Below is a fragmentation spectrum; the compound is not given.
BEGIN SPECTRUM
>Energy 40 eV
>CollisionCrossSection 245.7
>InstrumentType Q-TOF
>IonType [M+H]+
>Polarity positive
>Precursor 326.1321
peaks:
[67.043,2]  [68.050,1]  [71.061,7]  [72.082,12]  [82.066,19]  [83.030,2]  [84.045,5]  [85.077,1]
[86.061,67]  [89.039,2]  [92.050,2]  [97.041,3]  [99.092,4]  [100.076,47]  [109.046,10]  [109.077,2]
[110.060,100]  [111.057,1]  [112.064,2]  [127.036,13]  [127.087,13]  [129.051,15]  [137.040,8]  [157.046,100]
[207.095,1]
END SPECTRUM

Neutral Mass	325.1238
Formula	C15H17F2N3O3
Groups	phenol, urea, benzene ring, aryl fluoride
Smiles	CCc1onc(C)c1NC(=O)NCCc1c(F)cc(O)cc1F
